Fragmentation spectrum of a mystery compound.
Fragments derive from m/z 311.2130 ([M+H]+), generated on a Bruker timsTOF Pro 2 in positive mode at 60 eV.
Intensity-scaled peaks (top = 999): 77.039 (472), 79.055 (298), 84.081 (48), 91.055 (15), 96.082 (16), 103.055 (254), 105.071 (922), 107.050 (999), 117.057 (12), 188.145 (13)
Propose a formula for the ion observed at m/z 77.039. C6H5+. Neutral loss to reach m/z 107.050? C13H20N2. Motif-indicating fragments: 77.039 = phenyl. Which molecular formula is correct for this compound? C20H26N2O. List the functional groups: phenol; secondary amine; tertiary amine; benzene ring; pyrrolidine. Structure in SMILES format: Oc1cccc(CNCC2CCN(CCc3ccccc3)C2)c1. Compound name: 3-[({[1-(2-phenylethyl)pyrrolidin-3-yl]methyl}amino)methyl]phenol.
